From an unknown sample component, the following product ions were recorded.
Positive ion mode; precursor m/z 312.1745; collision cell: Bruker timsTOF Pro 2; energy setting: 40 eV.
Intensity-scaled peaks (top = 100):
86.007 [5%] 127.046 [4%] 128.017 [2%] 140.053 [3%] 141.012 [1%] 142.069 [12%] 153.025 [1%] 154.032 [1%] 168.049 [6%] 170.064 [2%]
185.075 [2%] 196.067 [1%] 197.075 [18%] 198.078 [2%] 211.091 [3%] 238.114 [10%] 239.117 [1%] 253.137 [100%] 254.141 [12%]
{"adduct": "[M+H]+", "precursor_ion": "C15H26N3O2S+", "fragments": "253.137 C13H21N2OS+, 238.114 C12H18N2OS+, 197.075 C9H13N2OS+, 168.049 C8H10NOS+, 142.069 C7H12NS+", "formula": "C15H25N3O2S", "smiles": "CNC(=O)C(CC(C)C)NC(=O)c1cnc(C(C)(C)C)s1"}
